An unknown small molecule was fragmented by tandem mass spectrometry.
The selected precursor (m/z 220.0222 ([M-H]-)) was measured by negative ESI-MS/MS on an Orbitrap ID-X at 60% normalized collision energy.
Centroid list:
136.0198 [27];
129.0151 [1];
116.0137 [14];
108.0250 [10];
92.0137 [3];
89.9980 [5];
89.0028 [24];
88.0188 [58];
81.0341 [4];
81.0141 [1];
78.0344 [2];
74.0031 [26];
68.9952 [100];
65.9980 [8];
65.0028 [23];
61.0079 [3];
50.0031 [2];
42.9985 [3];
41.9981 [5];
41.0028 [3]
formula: C8H6F3NO3
smiles: O=C(O)c1cccn(CC(F)(F)F)c1=O
